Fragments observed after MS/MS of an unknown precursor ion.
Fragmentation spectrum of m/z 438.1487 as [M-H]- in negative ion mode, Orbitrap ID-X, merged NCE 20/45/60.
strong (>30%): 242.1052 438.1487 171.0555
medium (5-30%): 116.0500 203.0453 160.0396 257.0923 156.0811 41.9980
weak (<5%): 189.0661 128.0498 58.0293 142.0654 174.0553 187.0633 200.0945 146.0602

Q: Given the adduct [M-H]-, what is the neutral mass? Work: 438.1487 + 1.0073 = 439.1560 Da.
Accurate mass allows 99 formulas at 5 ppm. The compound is C23H25N3O4S (-1.4 ppm, 13 rings plus double bonds).
Main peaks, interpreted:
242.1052 C14H14N2O2-, loss of C9H10NO2S
116.0500 C8H6N-, loss of C15H18N2O4S
58.0293 C2H4NO-, loss of C21H20N2O3S
41.9980 CNO-, loss of C22H24N2O3S; cyanate
Putative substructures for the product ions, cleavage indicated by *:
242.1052 *c1cc(-c2c(CC)noc2NC(C)=O)ccc1C
58.0293 *NC(C)=O
Answer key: N-{3-ETHYL-4-[4-METHYL-3-(1,2,3,4-TETRAHYDROQUINOLINE-1-SULFONYL)PHENYL]-1,2-OXAZOL-5-YL}ACETAMIDE (C23H25N3O4S); SMILES c1ccc2c(c1)N(S(=O)(=O)c1cc(-c3c(CC)noc3NC(C)=O)ccc1C)CCC2
